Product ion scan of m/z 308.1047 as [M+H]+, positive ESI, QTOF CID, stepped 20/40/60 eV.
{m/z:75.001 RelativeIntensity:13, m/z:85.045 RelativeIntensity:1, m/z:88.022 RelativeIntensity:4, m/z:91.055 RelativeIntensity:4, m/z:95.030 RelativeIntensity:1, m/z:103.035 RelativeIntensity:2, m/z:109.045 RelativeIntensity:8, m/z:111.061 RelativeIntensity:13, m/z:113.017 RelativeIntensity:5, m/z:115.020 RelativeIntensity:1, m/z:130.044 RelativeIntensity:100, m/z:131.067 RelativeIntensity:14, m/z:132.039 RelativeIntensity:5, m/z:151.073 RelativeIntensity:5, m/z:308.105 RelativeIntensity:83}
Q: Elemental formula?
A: C12H16F3N3OS
Q: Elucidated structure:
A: CCc1nnc(NC(=O)C2CCCC(C(F)(F)F)C2)s1
Q: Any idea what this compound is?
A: N-(5-ethyl-1,3,4-thiadiazol-2-yl)-3-(trifluoromethyl)cyclohexane-1-carboxamide
